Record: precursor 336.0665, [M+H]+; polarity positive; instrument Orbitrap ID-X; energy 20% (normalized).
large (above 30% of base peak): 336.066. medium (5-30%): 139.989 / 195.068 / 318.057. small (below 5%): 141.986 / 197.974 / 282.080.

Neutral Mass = 335.0592
Precursor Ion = C16H16Cl2N3O+
Formula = C16H15Cl2N3O
Groups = amide, aniline nitrogen, benzene ring, pyridine, pyrrolidine, aryl chloride
Smiles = O=C(Nc1cccc(Cl)c1N1CCCC1)c1cccnc1Cl
